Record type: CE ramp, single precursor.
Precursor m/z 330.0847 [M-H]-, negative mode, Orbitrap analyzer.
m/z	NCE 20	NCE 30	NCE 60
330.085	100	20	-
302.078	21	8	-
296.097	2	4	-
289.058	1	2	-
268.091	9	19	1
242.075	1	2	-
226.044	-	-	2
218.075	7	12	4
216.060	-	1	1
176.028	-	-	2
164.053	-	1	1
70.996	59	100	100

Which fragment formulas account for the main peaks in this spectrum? 218.075 C11H12N3S-. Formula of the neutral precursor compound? C15H17N5S2. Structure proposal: c1(NCc2snnc2C)ncnc2sc3c(c12)CCC(C)C3.
